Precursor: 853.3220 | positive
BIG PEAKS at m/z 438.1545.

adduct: [2M+Na]+
formula: C23H21N5O3
precursor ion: C46H42N10NaO6+
instrument: Bruker timsTOF Pro 2
collision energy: 20/40/60 eV combined
ccs: 264.8
